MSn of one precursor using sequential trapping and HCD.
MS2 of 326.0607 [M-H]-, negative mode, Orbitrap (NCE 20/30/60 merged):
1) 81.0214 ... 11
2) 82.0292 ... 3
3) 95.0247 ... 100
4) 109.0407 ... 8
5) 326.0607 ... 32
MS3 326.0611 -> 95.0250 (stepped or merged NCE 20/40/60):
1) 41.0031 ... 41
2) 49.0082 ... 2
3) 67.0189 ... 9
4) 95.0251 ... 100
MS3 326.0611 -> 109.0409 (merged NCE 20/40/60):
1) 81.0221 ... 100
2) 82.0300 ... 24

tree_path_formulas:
C13H13FN3O4S- -(C9H10FNO3S)-> C4H3N2O-
C13H13FN3O4S- -(C8H8FNO3S)-> C5H5N2O-
1. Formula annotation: C13H14FN3O4S
2. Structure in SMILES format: COc1ccc(F)cc1S(=O)(=O)NCCn1ncccc1=O
